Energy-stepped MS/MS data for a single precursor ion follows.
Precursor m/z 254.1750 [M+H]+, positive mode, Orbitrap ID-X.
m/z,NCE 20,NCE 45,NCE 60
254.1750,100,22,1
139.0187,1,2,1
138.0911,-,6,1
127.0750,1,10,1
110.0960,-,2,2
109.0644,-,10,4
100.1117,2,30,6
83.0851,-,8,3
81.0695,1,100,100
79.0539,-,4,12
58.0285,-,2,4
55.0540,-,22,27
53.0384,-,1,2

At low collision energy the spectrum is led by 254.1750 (C14H24NO3+); at high energy, 81.0695 (C6H9+) takes over.
MS2 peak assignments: 127.0750 C7H11O2+; 109.0644 C7H9O+; 100.1117 C6H14N+; 81.0695 C6H9+; 79.0539 C6H7+; 55.0540 C4H7+
Which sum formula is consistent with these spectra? C14H23NO3
Compound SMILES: CC1CC(C)N(C(=O)C2CCC(C(=O)O)CC2)C1
